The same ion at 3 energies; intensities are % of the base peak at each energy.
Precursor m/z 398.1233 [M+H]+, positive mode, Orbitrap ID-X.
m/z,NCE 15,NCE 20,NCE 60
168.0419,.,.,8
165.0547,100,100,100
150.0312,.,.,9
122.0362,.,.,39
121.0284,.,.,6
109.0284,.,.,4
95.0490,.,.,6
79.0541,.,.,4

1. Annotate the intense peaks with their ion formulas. 165.0547 C9H9O3+; 122.0362 C7H6O2+
2. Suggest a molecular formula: C21H19NO7
3. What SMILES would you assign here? COc1cccc(C(=O)OCc2cc(-c3ccc4c(c3)OCCO4)on2)c1OC
